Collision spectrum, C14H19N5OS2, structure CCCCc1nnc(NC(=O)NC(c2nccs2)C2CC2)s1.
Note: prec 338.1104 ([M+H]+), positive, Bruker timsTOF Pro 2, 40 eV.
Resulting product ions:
Moderate (5-30%):
123.014 [C6H5NS+] 136.022 [C7H6NS+] 140.033 141.048 [C6H9N2S+] 158.075 [C6H12N3S+] 186.051
Major (>30%):
138.038 [C7H8NS+] 184.054 [C7H10N3OS+]
CCS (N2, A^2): 181.7
